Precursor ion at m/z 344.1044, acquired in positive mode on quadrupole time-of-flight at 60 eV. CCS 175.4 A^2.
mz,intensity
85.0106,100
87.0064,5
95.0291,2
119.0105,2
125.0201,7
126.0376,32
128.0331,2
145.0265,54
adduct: [M+H]+
neutral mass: 343.0966
formula: C15H16F3N3OS
rdbe: 8
smiles: Cc1nc(CNC(=O)N(C)Cc2cc(F)c(F)c(F)c2)c(C)s1
